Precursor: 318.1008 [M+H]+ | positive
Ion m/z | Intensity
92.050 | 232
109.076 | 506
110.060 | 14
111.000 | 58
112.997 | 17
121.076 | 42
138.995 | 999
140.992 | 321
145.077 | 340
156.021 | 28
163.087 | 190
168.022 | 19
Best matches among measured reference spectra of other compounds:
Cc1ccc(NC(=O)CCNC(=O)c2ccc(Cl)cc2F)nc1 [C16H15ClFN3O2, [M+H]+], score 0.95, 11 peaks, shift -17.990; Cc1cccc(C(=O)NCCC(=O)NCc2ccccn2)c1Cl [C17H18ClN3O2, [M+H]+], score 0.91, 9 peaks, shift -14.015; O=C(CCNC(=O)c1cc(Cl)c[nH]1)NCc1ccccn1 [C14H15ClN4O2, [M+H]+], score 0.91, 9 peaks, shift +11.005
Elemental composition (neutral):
C16H16ClN3O2
Candidate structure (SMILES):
Cc1ccc(NC(=O)CCNC(=O)c2ccccc2Cl)nc1
MS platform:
Bruker timsTOF Pro 2
Collision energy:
40 eV
Collision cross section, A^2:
172.9
